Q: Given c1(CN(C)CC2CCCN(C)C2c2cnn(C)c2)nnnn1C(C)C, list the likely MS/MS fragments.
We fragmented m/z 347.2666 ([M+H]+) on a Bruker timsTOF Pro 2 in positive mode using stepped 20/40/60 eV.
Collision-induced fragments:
95.0611 6 C5H7N2+
97.0767 19 C5H9N2+
110.0970 3 C7H12N+
135.0925 4 C8H11N2+
168.1251 100 C7H14N5+
192.1502 21 C11H18N3+
235.1926 2 C13H23N4+
347.2671 26 C17H31N8+
